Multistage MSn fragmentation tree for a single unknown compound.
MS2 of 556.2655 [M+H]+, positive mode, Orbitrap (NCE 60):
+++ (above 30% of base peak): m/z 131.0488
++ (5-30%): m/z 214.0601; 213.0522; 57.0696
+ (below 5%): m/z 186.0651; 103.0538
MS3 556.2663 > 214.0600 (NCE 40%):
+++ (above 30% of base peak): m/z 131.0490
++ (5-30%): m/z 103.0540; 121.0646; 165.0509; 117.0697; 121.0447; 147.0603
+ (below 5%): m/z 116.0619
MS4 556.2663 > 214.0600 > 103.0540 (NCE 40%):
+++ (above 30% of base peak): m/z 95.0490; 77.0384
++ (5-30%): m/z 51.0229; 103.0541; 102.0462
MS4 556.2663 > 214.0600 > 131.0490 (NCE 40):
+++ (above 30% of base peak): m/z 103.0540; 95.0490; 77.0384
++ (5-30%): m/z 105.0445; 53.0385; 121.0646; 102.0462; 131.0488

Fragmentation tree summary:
C32H37F3NO4+ -(C21H28NO3)-> C11H9F3O+ -(C3H2F3O)-> C8H7+
C32H37F3NO4+ -(C21H28NO3)-> C11H9F3O+ -(C2H2F3)-> C9H7O+
Elemental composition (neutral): C32H36F3NO4
What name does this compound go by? Adomeglivant
What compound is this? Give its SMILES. Cc1cc(OC(CCC(F)(F)F)c2ccc(C(=O)NCCC(=O)O)cc2)cc(C)c1-c1ccc(C(C)(C)C)cc1
